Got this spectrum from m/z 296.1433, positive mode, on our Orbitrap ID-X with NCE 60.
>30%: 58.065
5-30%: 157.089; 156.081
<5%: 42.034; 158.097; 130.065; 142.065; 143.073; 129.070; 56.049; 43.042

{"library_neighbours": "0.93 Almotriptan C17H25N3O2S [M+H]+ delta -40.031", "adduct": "[M+H]+", "formula": "C14H21N3O2S", "diagnostic_ions": "130.065 = indolylmethyl (quinolinium), 58.065 = dimethyliminium", "class": "Tryptamines and derivatives", "groups": "tertiary amine; sulfonamide; benzene ring; indole", "name": "sumatriptan", "smiles": "CNS(=O)(=O)Cc1ccc2[nH]cc(CCN(C)C)c2c1"}
